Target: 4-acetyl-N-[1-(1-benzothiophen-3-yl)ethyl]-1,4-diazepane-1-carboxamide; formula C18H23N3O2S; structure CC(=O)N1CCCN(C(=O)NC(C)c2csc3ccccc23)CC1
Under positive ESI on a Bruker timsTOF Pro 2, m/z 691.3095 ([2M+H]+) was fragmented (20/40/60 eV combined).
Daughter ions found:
[127.0882,91]; [143.1185,236]; [161.0424,804]; [169.0972,182]; [186.1242,999]
